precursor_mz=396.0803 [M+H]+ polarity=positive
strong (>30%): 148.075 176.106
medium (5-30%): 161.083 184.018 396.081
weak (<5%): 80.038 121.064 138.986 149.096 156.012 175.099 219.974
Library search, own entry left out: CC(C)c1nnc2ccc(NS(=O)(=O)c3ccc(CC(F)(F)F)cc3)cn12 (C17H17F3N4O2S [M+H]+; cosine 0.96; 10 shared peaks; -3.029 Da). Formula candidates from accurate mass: C15H17N5O4S2 (+2.1 ppm), C12H16Cl2F5N5 (+6.9 ppm), C19H19ClFNO3S (-7.1 ppm); 189 CHNOPSFCl formulas within 10 ppm. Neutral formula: C15H17N5O4S2. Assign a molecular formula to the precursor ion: C15H18N5O4S2+. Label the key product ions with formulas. 175.099 C9H11N4+; 161.083 C8H9N4+; 156.012 C6H6NO2S+. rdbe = 10. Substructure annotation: sulfonamide, benzene ring, pyridine. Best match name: N1-[3-(propan-2-yl)-[1,2,4]triazolo[4,3-a]pyridin-6-yl]benzene-1,4-disulfonamide. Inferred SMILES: CC(C)c1nnc2ccc(NS(=O)(=O)c3ccc(S(N)(=O)=O)cc3)cn12. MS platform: Bruker timsTOF Pro 2. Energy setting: 40 eV. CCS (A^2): 191.9.
